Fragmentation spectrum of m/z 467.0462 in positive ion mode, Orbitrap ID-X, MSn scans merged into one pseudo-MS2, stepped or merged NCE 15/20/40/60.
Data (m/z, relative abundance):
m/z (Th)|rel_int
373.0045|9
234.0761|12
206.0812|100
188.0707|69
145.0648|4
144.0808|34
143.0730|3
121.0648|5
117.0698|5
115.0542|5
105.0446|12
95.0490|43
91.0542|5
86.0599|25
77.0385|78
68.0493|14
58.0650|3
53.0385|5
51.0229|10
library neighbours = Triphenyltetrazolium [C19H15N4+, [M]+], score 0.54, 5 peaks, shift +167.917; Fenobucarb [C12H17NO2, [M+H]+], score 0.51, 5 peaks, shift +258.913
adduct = [M+H]+
formula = C19H19IN2O4
fragments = 206.0812 C11H12NO3+; 188.0707 C11H10NO2+; 144.0808 C10H10N+; 95.0490 C6H7O+; 77.0385 C6H5+
diagnostic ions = 77.0385 = phenyl
smiles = Cc1cc(I)ccc1NC(=O)C1CC(O)CN1C(=O)Oc1ccccc1
